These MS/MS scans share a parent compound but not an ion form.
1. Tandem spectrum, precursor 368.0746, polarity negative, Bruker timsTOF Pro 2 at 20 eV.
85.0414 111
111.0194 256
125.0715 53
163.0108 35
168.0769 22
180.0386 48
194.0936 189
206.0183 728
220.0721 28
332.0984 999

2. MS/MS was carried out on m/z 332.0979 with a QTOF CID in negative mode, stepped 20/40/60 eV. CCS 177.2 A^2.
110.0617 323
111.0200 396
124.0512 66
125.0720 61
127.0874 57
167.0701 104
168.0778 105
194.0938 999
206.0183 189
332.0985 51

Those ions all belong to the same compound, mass 333.1052 from 368.0746 as [M+Cl]-, 333.1052 from 332.0979 as [M-H]-.
FORMULA: C12H14F3N5O3
FRAGMENTS: from the [M+Cl]- precursor, 332.0984 C12H13F3N5O3-; 206.0183 C6H3F3N3O2-; 194.0936 C9H12N3O2-; 111.0194 C4H3N2O2-; 85.0414 C3H5N2O-
SMILES: o1nc(NC(=O)NC(C)c2nc(C(F)(F)F)no2)cc1C(C)C
NAME: 3-[5-(propan-2-yl)-1,2-oxazol-3-yl]-1-{1-[3-(trifluoromethyl)-1,2,4-oxadiazol-5-yl]ethyl}urea
